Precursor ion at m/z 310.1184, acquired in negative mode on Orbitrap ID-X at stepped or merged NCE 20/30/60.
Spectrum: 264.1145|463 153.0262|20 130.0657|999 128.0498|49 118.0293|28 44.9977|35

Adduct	[M+HCOO]-
Formula	C16H15N3O
Fragments	264.1145 C16H14N3O-, 130.0657 C9H8N-, 128.0498 C9H6N-
Neutral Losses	CH2O2 (formic acid from the adduct) to 264.1145
Smiles	Cc1ccncc1NC(=O)C(C)c1cccc(C#N)c1
